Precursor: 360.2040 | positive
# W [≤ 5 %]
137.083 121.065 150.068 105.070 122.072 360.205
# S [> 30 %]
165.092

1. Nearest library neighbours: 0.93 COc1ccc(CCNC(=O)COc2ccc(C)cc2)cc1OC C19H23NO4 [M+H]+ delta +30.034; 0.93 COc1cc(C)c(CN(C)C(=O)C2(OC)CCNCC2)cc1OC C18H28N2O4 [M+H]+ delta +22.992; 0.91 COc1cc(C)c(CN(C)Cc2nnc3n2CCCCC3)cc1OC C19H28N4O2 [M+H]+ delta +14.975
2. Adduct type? [M+H]+
3. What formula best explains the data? C18H25N5O3
4. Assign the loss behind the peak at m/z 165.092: C8H13N5O
5. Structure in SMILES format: c1(OC)cc(CN(C)C(=O)C2Cn3c(C)nnc3CN2)c(C)cc1OC
6. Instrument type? Bruker timsTOF Pro 2
7. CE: 40 eV
8. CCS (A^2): 177.1
